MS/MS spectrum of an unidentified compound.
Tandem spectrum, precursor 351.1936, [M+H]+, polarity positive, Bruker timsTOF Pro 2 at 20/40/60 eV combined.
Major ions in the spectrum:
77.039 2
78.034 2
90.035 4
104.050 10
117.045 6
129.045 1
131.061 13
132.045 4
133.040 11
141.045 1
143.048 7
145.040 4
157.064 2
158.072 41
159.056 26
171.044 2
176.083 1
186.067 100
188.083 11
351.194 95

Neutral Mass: 350.1855
Precursor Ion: C19H23N6O+
Fragments: 188.083 C10H10N3O+, 186.067 C10H8N3O+, 159.056 C9H7N2O+, 158.072 C9H8N3+, 133.040 C7H5N2O+, 131.061 C8H7N2+, 117.045 C7H5N2+, 104.050 C7H6N+
Formula: C19H22N6O
Rdbe: 12
Groups: amide, pyridine, piperidine, pyrazole
Smiles: Cn1cc(-c2ncccc2C(=O)N2CCC(c3ccnn3C)CC2)cn1
